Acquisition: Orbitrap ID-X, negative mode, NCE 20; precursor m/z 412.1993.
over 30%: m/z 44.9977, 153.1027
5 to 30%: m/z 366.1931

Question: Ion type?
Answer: [M+HCOO]-
Question: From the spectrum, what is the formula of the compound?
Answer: C20H25N5O2
Question: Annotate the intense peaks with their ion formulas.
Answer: 366.1931 C20H24N5O2-, 153.1027 C8H13N2O-
Question: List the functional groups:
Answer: amide, urea, benzene ring, pyrrolidine, pyrazole
Question: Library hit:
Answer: N1-[(1-benzyl-1H-pyrazol-4-yl)methyl]-N2-cyclopropylpyrrolidine-1,2-dicarboxamide
Question: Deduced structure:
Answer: O=C(NC1CC1)C1CCCN1C(=O)NCc1cnn(Cc2ccccc2)c1
